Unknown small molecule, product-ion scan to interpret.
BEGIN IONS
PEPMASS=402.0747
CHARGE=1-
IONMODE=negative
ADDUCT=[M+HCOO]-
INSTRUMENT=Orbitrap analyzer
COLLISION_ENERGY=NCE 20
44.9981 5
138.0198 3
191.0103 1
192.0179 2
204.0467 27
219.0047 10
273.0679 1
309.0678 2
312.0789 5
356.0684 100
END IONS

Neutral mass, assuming [M+HCOO]-: 402.0747 - 44.9982 = 357.0765 Da.
Entry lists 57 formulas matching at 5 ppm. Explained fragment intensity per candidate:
C10H12FN9O3S -0.8 ppm, 100%
C17H12FN3O5 +1.1 ppm, 100%
C14H17Cl2N5O2 +1.6 ppm, 100%
C14H13F2N3O6 -2.1 ppm, 100%
C13H11N9O2S +2.4 ppm, 100%
C17H12FN3O5 and C14H17Cl2N5O2 explain the fragments about equally well. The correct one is C17H12FN3O5 (+1.1 ppm, RDBE 13).
Fragment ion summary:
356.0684 C17H11FN3O5-, loss of formic acid from the adduct (CH2O2)
312.0789 C16H11FN3O3-, loss of C2H2O4
219.0047 C9H3N2O5-, loss of C9H10FNO2
Rough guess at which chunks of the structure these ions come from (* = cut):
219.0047 *C(=O)Cn1c(=O)oc2cc([N+](=O)[O-])ccc21
Taken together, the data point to O=C(Cn1c(=O)oc2cc([N+](=O)[O-])ccc21)N1CCc2ccc(F)cc21 (C17H12FN3O5).
